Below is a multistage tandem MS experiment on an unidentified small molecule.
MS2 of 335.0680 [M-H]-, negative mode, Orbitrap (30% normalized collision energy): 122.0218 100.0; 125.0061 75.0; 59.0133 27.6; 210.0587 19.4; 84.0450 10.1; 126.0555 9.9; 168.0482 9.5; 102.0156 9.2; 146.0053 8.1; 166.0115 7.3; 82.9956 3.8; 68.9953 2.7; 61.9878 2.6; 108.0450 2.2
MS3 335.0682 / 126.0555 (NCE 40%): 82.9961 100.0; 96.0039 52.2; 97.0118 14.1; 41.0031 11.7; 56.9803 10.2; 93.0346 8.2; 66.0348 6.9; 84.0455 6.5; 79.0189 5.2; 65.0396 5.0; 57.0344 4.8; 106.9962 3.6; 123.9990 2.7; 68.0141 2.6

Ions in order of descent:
C13H14F3N2O3S-, minus C7H6F3NOS gives C6H8NO2-
{"formula": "C13H15F3N2O3S", "smiles": "O=C(CC(=O)N1CCOC(c2cccs2)C1)NCC(F)(F)F"}
